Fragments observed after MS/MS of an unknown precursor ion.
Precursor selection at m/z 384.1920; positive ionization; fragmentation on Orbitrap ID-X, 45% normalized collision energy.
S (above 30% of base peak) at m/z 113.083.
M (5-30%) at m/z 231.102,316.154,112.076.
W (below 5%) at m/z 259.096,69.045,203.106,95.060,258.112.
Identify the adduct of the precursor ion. [M+H]+
Candidate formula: C21H25N3O4
Putative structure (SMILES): CCCc1cc(=O)oc2cc(OC(C)C(=O)NCCCn3ccnc3)ccc12
Name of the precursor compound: N-[3-(1H-imidazol-1-yl)propyl]-2-[(2-oxo-4-propyl-2H-chromen-7-yl)oxy]propanamide
